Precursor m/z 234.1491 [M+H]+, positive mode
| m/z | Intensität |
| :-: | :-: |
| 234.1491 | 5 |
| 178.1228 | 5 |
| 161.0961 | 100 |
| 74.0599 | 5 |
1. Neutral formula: C14H19NO2
2. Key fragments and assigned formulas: 178.1228 C11H16NO+; 161.0961 C11H13O+; 74.0599 C3H8NO+
3. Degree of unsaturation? 6
4. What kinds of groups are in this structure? amide, methoxy, benzene ring
5. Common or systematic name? 8-M-PDOT
6. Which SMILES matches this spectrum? CCC(=O)NC1CCc2cccc(OC)c2C1
7. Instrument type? Orbitrap ID-X
8. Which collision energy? NCE 20%
